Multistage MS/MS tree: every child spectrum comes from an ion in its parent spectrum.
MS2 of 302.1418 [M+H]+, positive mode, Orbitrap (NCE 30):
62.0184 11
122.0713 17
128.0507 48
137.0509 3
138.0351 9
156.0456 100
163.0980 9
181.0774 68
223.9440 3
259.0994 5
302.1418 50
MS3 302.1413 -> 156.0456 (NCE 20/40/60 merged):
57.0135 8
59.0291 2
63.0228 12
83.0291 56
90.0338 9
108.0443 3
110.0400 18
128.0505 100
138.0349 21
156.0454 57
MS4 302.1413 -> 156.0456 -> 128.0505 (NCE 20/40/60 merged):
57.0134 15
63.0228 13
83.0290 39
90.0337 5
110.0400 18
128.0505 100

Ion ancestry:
C15H17FN5O+ -(C5H11FN4)-> C10H6NO+ -(CO)-> C9H6N+
1. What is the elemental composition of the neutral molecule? C15H16FN5O
2. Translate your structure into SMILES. Cc1cc(F)cnc1C(=O)N1CCN(c2ncccn2)CC1
